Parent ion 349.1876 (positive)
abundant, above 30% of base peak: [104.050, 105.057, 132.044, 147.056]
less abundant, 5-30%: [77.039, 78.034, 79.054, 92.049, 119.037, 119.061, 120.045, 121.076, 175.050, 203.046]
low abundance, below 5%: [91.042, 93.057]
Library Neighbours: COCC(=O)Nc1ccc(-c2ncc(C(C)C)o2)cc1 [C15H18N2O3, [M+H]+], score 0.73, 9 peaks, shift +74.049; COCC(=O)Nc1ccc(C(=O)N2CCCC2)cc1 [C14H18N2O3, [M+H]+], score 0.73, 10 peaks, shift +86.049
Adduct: [M+H]+
Candidate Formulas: C17H30ClFN2S (+0.3 ppm), C17H24N4O4 (+1.6 ppm), C14H25FN4O5 (-1.7 ppm); 39 CHNOPSFCl formulas within 10 ppm
Formula: C17H24N4O4
Fragments: 147.056 C8H7N2O+, 132.044 C8H6NO+, 120.045 C7H6NO+, 105.057 C7H7N+, 104.050 C7H6N+
Diagnostic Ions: 77.039 = phenyl
Groups: amide; imide; alcohol; aniline nitrogen; urea; benzene ring; piperidine
Smiles: CNC(=O)NC(=O)CNc1cccc(C(=O)N2CCCC(CO)C2)c1
Instrument: Bruker timsTOF Pro 2
Collision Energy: 60 eV
Ccs: 181.1
